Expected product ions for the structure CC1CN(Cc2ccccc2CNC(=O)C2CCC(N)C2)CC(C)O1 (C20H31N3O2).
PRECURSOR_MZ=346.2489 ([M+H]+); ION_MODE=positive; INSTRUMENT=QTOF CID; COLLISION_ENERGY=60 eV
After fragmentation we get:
#m/z|intensity|ion
67.055|0.15|C5H7+
69.070|0.05|C5H9+
77.039|0.53|C6H5+
79.055|0.14|C6H7+
84.081|0.07|C5H10N+
91.054|0.75|C7H7+
93.070|0.86|C7H9+
103.054|0.14|C8H7+
105.070|0.76|C8H9+
112.076|0.09|C6H10NO+
117.057|0.15|C8H7N+
118.065|1.00|C8H8N+
119.050|0.05|C8H7O+
120.081|0.51|C8H10N+
121.065|0.06|
144.082|0.09|C10H10N+
146.060|0.20|C9H8NO+
186.128|0.04|C13H16N+
214.123|0.06|C14H16NO+
218.153|0.04|C14H20NO+
